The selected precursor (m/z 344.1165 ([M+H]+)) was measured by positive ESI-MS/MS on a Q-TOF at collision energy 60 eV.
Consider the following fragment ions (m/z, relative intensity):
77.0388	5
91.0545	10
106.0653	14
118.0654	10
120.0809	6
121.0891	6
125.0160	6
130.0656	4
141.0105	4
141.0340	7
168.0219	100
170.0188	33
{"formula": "C18H18ClN3O2", "smiles": "c1cccc(-c2noc(CNc3cc(C)c(Cl)cc3OC)n2)c1C"}
